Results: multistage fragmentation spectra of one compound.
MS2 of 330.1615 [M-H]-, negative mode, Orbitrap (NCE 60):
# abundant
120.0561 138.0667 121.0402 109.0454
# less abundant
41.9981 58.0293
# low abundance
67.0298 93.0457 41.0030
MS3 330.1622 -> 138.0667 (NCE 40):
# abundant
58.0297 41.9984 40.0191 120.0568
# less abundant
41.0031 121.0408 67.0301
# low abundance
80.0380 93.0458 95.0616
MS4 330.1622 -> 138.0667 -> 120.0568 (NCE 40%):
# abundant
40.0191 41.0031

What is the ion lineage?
C18H21FN3O2- -(C12H13FO)-> C6H8N3O- -(H2O)-> C6H6N3-
FORMULA	C18H22FN3O2
SMILES	O=C(CCc1cnc[nH]1)N1CCC(O)(Cc2ccccc2F)CC1
NAME	1-{4-[(2-fluorophenyl)methyl]-4-hydroxypiperidin-1-yl}-3-(1H-imidazol-4-yl)propan-1-one
